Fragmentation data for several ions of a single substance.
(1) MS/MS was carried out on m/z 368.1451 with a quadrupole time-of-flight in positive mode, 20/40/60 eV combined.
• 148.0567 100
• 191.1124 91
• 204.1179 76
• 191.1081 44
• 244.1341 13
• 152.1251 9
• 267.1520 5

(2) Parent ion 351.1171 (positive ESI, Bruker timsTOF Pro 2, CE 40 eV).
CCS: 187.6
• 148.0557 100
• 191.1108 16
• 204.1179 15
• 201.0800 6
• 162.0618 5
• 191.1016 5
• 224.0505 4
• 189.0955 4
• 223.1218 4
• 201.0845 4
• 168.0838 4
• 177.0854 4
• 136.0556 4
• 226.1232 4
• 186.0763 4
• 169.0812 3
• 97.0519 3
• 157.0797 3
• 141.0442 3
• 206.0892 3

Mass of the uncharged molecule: 350.1113 from 368.1451 as [M+NH4]+; 350.1098 from 351.1171 as [M+H]+.
formula	C17H19FN2O3S
fragments	from the [M+NH4]+ precursor, 148.0567 C9H7FN+
smiles	Cc1cc(CS(=O)(=O)N2CC3(CCCC3)c3cccc(F)c32)no1
